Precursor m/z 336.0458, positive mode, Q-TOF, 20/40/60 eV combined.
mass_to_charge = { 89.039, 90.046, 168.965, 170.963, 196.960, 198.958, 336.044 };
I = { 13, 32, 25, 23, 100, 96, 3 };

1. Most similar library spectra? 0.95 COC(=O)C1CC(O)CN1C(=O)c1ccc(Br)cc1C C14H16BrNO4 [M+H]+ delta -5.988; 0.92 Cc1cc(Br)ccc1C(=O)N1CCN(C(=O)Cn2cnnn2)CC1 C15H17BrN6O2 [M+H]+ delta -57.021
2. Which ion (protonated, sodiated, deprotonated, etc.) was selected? [M+H]+
3. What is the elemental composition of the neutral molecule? C13H14BrN5O
4. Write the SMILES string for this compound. Cc1ccc(C(=O)NCc2nnnn2C2CC2)c(Br)c1
